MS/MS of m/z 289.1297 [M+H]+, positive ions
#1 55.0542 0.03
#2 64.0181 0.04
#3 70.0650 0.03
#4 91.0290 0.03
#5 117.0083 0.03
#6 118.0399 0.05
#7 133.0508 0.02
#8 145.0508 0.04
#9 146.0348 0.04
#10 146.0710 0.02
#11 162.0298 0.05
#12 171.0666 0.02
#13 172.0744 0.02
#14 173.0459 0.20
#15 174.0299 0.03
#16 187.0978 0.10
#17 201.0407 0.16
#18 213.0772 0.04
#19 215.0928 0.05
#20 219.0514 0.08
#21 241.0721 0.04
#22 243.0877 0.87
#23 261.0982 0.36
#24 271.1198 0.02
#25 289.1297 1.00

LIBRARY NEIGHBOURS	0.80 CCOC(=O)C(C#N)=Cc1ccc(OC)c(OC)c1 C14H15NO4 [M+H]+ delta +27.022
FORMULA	C14H16N4O3
PRECURSOR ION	C14H17N4O3+
FRAGMENTS	261.0982 C12H13N4O3+, 243.0877 C12H11N4O2+, 219.0514 C9H7N4O3+, 215.0928 C11H11N4O+, 201.0407 C9H5N4O2+, 187.0978 C10H11N4+, 173.0459 C8H5N4O+, 162.0298 C7H4N3O2+
CLASS	Organoheterocyclic compounds > Pyridopyrimidines
NAME	piromidic acid
SMILES	CCn1cc(C(=O)O)c(=O)c2cnc(N3CCCC3)nc21
INSTRUMENT	Orbitrap ID-X, MSn scans merged into one pseudo-MS2
COLLISION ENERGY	merged NCE 20/40/60
